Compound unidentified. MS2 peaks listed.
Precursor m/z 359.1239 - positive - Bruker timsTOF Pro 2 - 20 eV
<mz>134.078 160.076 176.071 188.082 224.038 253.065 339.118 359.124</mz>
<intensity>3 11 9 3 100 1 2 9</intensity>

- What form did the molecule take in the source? [M+H]+
- Which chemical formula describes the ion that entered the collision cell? C16H21F2N2O3S+
- Main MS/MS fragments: 224.038 C10H10NO3S+; 160.076 C10H10NO+
- Can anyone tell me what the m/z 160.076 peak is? C10H10NO+
- Which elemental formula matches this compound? C16H20F2N2O3S
- In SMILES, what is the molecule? CC1CN(S(=O)(=O)c2ccc(N3CCCC3=O)cc2)CCC1(F)F
